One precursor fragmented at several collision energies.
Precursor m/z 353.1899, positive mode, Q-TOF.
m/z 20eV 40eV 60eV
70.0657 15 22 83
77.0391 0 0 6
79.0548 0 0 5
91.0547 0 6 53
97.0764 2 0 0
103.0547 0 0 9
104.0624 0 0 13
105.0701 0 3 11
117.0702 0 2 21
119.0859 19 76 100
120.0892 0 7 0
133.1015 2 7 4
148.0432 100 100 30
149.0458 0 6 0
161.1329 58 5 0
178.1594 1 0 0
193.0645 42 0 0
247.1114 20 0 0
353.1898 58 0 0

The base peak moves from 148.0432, C5H10NO2S+, at the lowest energy to 119.0859, C9H11+, at the highest.
Note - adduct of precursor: [M+H]+
What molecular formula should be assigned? C18H28N2O3S
Q: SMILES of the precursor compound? CCc1ccc(C(C)(C)CNC(=O)C2CCCN2S(C)(=O)=O)cc1
